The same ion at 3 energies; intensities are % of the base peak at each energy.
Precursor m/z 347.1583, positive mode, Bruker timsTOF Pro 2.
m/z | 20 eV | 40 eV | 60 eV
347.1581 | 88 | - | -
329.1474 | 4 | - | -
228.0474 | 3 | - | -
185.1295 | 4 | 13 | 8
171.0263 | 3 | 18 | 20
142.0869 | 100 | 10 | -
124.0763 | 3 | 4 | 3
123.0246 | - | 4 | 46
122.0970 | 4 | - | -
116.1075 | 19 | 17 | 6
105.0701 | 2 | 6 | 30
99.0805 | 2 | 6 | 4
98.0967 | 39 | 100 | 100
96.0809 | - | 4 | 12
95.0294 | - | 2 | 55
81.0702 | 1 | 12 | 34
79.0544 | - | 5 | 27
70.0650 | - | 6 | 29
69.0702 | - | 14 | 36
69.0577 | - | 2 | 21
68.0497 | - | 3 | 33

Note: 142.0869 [C7H12NO2+] is the top peak at low CE, replaced by 98.0967 [C6H12N+] once the energy is high.
1. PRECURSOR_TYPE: [M+H]+
2. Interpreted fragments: 185.1295 C9H17N2O2+; 142.0869 C7H12NO2+; 123.0246 C7H4FO+; 116.1075 C6H14NO+; 105.0701 C8H9+; 98.0967 C6H12N+; 96.0809 C6H10N+; 81.0702 C6H9+
3. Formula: C16H21F3N2O3
4. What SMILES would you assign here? CC(O)C1CCN(C(=O)NCCOc2cccc(C(F)(F)F)c2)C1
5. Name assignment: 3-(1-hydroxyethyl)-N-{2-[3-(trifluoromethyl)phenoxy]ethyl}pyrrolidine-1-carboxamide
